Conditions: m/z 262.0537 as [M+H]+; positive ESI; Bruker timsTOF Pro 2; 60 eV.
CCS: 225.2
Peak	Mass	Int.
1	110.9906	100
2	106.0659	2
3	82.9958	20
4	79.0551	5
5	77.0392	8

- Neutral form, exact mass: 261.0460
- Top-ranked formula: C13H11NO3S
- Annotated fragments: 110.9906 C5H3OS+, 82.9958 C4H3S+, 77.0392 C6H5+
- What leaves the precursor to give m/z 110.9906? C8H9NO2
- Calculate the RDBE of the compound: 9
- Identify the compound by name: (2S)-2-phenyl-2-[(thiophen-2-yl)formamido]acetic acid
- Report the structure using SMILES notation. O=C(NC(C(=O)O)c1ccccc1)c1cccs1
